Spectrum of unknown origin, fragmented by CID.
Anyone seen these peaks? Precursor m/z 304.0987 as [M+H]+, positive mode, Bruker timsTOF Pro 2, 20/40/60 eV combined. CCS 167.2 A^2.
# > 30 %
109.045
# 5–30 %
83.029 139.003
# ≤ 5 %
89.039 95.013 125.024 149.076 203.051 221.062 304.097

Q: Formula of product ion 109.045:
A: C7H6F+
Q: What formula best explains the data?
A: C16H14FNO4
Q: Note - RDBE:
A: 10
Q: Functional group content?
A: carboxylic acid; amide; benzene ring; furan; aryl fluoride
Q: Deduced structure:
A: C1(N(Cc2cccc(F)c2)C(=O)c2ccc(C(=O)O)o2)CC1
